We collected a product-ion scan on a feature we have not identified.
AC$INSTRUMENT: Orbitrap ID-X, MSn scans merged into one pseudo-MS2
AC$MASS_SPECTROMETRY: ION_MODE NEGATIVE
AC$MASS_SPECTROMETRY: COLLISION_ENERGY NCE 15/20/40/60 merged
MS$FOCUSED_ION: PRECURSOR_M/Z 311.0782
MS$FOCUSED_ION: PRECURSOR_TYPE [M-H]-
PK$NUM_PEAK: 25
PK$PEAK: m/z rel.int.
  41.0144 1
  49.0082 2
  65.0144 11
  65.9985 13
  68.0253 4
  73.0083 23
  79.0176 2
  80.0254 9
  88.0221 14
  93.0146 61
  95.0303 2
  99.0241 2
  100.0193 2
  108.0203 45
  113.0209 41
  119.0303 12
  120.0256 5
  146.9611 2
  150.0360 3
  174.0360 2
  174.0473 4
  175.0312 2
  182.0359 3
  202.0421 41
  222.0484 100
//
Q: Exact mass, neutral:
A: 312.0856
Q: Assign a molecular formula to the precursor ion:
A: C13H13F2N4OS-
Q: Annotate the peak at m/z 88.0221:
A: C3H6NS-
Q: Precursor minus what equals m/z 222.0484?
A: C3H7NS
Q: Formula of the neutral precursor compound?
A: C13H14F2N4OS
Q: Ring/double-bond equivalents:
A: 8
Q: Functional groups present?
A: alcohol, benzene ring, aryl fluoride
Q: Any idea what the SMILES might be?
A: c1ncn(CC(O)(c2cc(F)ccc2F)C(C)C(N)=S)n1
